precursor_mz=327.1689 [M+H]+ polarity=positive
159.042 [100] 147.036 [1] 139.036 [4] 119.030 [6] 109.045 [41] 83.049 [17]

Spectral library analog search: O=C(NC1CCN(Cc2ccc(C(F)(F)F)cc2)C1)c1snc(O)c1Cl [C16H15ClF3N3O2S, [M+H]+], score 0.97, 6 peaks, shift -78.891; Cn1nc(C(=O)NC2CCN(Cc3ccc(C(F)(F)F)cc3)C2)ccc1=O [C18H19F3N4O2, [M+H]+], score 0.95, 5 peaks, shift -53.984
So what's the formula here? C17H21F3N2O
Which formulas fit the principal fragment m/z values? 159.042 C8H6F3+, 119.030 C8H4F+, 83.049 C5H7O+
In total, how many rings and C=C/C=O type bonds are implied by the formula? 7
Elucidated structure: CC1CC1C(=O)NC1CCN(Cc2ccc(C(F)(F)F)cc2)C1
What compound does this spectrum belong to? 2-methyl-N-(1-{[4-(trifluoromethyl)phenyl]methyl}pyrrolidin-3-yl)cyclopropane-1-carboxamide
Instrument: Bruker timsTOF Pro 2
Which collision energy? 60 eV
CCS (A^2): 177.6
